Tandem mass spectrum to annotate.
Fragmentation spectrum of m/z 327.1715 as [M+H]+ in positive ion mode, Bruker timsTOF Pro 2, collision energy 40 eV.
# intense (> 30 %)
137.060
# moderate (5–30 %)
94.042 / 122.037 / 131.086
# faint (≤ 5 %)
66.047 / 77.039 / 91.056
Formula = C19H22N2O3
Smiles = COc1cc(CNC(=O)NC2(C)Cc3ccccc3C2)ccc1O
